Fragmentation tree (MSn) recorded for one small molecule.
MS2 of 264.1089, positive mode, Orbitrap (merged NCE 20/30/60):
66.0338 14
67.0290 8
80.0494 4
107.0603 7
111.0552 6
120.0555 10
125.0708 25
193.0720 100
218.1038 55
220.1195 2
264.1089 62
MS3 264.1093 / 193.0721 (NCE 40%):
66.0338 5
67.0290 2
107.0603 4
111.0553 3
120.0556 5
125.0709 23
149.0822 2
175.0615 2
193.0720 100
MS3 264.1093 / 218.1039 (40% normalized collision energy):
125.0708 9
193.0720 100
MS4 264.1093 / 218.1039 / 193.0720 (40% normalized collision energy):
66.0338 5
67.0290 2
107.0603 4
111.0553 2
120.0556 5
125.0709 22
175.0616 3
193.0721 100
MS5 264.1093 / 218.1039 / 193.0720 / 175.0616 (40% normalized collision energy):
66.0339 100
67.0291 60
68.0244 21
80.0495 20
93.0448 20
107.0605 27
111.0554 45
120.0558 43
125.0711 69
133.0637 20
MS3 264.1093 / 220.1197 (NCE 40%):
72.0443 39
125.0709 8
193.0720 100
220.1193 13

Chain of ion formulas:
C11H14N5O3+, minus CH2O2 gives C10H12N5O+
C11H14N5O3+, minus CO2 gives C10H14N5O+
1. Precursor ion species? [M+H]+
2. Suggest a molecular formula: C11H13N5O3
3. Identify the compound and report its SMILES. Cc1cc(C)n2nc(C(=O)N(C)CC(=O)O)nc2n1
